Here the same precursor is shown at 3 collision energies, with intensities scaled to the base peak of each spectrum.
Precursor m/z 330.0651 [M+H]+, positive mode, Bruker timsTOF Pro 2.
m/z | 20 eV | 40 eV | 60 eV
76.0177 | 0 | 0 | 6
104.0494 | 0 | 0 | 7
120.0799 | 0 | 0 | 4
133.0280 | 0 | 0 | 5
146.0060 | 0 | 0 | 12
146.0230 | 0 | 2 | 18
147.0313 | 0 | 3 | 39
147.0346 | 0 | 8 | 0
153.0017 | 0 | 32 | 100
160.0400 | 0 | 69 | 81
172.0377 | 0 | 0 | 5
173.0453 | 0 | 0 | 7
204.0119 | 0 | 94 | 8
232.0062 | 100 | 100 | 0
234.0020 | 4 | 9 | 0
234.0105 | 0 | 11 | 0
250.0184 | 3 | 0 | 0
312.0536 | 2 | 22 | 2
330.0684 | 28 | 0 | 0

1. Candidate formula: C14H11N5O3S
2. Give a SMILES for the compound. c1(NC(=O)c2csc(-c3ccc4c(c3)OCO4)n2)ncn(C)n1
